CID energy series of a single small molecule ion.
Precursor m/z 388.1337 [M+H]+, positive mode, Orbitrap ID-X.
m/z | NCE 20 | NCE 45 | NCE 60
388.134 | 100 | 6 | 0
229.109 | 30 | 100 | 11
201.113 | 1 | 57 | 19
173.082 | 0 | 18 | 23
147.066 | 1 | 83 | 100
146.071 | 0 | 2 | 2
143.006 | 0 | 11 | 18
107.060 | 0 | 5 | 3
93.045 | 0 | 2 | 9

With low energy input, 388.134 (C19H20ClFN5O+) is the prominent product ion; with high energy input, 147.066 (C7H7N4+) is.
1. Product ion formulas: 229.109 C12H13N4O+, 201.113 C11H13N4+, 173.082 C9H9N4+, 147.066 C7H7N4+, 143.006 C7H5ClF+
2. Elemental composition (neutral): C19H19ClFN5O
3. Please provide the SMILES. O=C(NCc1ccc(F)c(Cl)c1)C1CCN(c2nnc3ccccn23)CC1
4. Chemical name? N-[(3-CHLORO-4-FLUOROPHENYL)METHYL]-1-{[1,2,4]TRIAZOLO[4,3-A]PYRIDIN-3-YL}PIPERIDINE-4-CARBOXAMIDE
